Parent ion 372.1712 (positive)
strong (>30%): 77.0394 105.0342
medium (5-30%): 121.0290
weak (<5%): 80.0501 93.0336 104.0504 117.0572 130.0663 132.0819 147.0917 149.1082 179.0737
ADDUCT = [M+H]+
FORMULA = C23H21N3O2
FRAGMENTS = 147.0917 C9H11N2+; 105.0342 C7H5O+; 77.0394 C6H5+
DIAGNOSTIC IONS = 105.0342 = benzoyl, 77.0394 = phenyl
RDBE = 15
SMILES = c1ccc(C2CCCN2C(=O)c2ccc(NC(=O)c3ccccc3)cc2)cn1
NAME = N-{4-[2-(pyridin-3-yl)pyrrolidine-1-carbonyl]phenyl}benzamide
INSTRUMENT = Bruker timsTOF Pro 2
COLLISION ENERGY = 60 eV
CCS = 188.5
